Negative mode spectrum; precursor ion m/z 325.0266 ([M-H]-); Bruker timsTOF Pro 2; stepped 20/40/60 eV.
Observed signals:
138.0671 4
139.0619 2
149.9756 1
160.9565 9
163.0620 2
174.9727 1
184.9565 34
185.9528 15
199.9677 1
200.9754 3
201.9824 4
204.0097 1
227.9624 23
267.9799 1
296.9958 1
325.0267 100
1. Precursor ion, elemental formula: C13H11Cl2N4O2-
2. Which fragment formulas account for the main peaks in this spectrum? 227.9624 C9H4Cl2NO2-; 185.9528 C7H2Cl2NO-; 184.9565 C8H3Cl2O-
3. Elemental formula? C13H12Cl2N4O2
4. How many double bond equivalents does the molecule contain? 9
5. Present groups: amide, benzene ring, aryl chloride
6. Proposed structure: CCn1nncc1C(=O)NC1COc2c1ccc(Cl)c2Cl
7. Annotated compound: N-(6,7-dichloro-2,3-dihydro-1-benzofuran-3-yl)-1-ethyl-1H-1,2,3-triazole-5-carboxamide
